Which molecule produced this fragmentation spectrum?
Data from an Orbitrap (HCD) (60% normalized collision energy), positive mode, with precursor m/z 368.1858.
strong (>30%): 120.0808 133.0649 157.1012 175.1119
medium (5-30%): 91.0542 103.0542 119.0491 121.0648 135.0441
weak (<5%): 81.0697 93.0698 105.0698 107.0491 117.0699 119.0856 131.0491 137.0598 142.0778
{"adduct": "[M+H]+", "precursor_ion": "C22H26NO4+", "formula": "C22H25NO4", "groups": "carboxylic acid, amide, benzene ring", "smiles": "CC1(C)CCc2cc(CC(=O)NC(Cc3ccccc3)C(=O)O)ccc2O1"}
